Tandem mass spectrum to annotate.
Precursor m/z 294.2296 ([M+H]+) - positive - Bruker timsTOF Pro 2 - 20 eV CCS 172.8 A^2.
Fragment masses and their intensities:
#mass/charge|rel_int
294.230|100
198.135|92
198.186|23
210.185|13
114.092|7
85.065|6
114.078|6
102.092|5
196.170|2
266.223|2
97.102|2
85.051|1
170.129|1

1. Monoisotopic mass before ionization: 293.2216
2. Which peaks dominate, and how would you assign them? 210.185 C13H24NO+, 198.186 C12H24NO+, 198.135 C8H16N5O+, 114.092 C6H12NO+, 85.065 C5H9O+
3. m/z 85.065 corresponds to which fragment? C5H9O+
4. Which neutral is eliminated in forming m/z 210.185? C2H4N4
5. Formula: C15H27N5O
6. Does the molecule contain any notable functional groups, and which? tertiary amine
7. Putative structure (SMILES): C1(C)CCC(N(Cc2nnn(C)n2)CC2CCCO2)CC1
8. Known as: 4-methyl-N-[(2-methyl-2H-1,2,3,4-tetrazol-5-yl)methyl]-N-[(oxolan-2-yl)methyl]cyclohexan-1-amine
